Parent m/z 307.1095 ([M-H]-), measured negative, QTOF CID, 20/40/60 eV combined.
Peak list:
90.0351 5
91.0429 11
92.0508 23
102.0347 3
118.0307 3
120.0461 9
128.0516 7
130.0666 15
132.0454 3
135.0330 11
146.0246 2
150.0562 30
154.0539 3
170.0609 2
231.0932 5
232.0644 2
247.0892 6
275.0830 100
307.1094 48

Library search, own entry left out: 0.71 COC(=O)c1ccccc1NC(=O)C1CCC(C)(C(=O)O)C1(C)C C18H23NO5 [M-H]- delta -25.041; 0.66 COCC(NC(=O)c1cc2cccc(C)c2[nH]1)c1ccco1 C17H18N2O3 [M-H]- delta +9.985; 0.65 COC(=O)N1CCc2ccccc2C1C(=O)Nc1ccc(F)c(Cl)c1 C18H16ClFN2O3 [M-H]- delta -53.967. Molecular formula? C18H16N2O3. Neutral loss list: CH4O (methanol) to 275.0830. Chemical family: Benzenoids / Benzene and substituted derivatives. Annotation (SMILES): COC(=O)c1ccccc1NC(=O)Cc1c[nH]c2ccccc12.
